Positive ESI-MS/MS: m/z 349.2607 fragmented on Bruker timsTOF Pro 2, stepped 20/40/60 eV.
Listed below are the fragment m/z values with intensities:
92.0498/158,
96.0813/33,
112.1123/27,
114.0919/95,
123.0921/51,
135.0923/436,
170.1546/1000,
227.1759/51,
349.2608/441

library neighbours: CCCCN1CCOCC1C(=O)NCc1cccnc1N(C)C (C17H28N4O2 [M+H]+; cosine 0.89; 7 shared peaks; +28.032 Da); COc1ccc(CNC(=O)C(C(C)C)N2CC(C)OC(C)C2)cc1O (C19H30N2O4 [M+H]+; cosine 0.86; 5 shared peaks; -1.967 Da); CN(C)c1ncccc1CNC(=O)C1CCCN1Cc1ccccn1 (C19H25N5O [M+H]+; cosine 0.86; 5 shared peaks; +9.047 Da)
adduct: [M+H]+
neutral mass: 348.2525
formula: C19H32N4O2
smiles: CC1CN(C(C(=O)NCc2cccnc2N(C)C)C(C)C)CC(C)O1
